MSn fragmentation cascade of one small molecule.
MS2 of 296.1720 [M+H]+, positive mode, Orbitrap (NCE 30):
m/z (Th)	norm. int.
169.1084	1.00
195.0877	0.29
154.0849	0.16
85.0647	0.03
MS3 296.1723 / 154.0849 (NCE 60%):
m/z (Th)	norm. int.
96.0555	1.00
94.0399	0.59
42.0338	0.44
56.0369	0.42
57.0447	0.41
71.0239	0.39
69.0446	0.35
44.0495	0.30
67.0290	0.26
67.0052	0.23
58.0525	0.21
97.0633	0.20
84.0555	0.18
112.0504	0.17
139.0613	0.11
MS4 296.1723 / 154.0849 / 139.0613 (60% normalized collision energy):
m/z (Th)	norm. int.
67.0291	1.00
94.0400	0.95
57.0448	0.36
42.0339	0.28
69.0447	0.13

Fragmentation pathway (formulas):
C13H22N5O3+, minus C7H12NO2 gives C6H10N4O+, minus CH3 gives C5H7N4O+
1. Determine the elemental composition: C13H21N5O3
2. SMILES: COc1ncnc(N(C)C)c1NC(=O)NC1(C)CCOC1
